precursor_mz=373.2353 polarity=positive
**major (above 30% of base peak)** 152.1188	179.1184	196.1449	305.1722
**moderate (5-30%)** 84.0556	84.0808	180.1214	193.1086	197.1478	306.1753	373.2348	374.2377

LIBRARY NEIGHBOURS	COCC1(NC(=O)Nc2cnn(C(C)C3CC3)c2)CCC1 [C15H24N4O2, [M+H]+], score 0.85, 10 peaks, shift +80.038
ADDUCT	[M+H]+
CANDIDATE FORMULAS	C10H30FN10O2P (+1.4 ppm), C19H28N6O2 (+1.7 ppm), C20H37O2PS (+7.6 ppm); 42 CHNOPSFCl formulas within 10 ppm
FORMULA	C19H28N6O2
PRECURSOR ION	C19H29N6O2+
SMILES	o1nc(C2(NC(=O)Nc3cnn(C(C)C4CC4)c3)CCCC2)nc1C(C)C
INSTRUMENT	Bruker timsTOF Pro 2
COLLISION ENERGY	20 eV
CCS	201.5
